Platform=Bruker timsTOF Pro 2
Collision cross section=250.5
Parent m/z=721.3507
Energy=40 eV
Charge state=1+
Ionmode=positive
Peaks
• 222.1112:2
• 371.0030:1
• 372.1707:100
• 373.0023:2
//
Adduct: [2M+Na]+
Formula: C18H24FN3O3
Smiles: CCC(O)(CC)CNC(=O)CCc1nc(-c2ccc(F)c(C)c2)no1
